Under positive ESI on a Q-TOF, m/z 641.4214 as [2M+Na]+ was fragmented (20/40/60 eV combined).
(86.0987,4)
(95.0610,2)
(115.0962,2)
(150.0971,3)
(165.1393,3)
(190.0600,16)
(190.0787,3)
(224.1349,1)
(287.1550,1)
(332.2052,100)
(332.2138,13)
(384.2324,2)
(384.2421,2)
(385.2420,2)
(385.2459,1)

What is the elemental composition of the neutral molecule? C15H27N5O2
Annotation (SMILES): CCN(C)CC1CCN(C(=O)Nc2cnn(CCOC)c2)C1
